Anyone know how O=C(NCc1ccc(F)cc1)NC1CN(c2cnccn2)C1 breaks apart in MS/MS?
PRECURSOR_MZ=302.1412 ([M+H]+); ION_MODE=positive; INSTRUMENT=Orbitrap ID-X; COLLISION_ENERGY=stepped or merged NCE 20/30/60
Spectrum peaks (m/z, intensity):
#Mass,INTENSITY,Annotation
81.0696,6.7,
107.0601,13.5,C6H7N2+
108.0553,53.5,C5H6N3+
109.0445,58.8,C7H6F+
134.0710,59.0,C7H8N3+
151.0976,10.9,C7H11N4+
177.0770,100.0,C8H9N4O+
302.1408,82.3,C15H17FN5O+
